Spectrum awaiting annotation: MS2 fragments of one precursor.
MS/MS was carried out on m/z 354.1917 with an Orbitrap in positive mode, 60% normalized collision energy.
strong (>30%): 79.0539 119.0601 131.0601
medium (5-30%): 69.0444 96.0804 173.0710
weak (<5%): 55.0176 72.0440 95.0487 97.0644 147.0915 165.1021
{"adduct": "[M+H]+", "formula": "C19H23N5O2", "smiles": "O=C(CCn1ccc2cccnc21)NC1CC(Cn2cccn2)CC1O"}
